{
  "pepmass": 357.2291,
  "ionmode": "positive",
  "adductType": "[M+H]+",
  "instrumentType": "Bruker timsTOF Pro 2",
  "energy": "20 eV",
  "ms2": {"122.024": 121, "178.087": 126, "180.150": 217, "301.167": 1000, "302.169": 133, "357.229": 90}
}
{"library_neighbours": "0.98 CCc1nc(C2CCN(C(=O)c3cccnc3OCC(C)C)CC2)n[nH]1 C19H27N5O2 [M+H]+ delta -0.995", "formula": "C20H28N4O2", "fragments": "301.167 C16H21N4O2+; 180.150 C10H18N3+; 178.087 C10H12NO2+", "rdbe": "9", "smiles": "CCn1cc(C2CCN(C(=O)c3cccnc3OCC(C)C)CC2)cn1", "name": "3-[4-(1-ethyl-1H-pyrazol-4-yl)piperidine-1-carbonyl]-2-(2-methylpropoxy)pyridine"}
